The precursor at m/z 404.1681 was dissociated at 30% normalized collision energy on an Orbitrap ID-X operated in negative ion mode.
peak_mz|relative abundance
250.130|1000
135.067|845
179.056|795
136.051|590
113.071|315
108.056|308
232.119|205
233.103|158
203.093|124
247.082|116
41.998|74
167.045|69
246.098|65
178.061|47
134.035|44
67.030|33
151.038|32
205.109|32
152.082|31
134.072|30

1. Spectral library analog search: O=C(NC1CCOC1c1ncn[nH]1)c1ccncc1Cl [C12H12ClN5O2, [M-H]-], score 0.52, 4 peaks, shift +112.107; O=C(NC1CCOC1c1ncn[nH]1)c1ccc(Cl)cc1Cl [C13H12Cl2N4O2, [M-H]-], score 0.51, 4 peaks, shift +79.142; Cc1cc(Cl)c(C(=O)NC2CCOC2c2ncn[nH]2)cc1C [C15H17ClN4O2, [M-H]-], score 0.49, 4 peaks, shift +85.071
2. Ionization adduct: [M-H]-
3. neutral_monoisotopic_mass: 405.1761
4. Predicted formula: C17H23N7O5
5. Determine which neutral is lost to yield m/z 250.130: C6H6N2O3
6. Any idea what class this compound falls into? Organic acids and derivatives > Carboxylic acids and derivatives > Amino acids, peptides, and analogues
7. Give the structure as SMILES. CN1C(=O)CC(C(=O)NC(Cc2cnc[nH]2)C(=O)N2CCCC2C(N)=O)NC1=O
8. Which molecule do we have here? Taltirelin
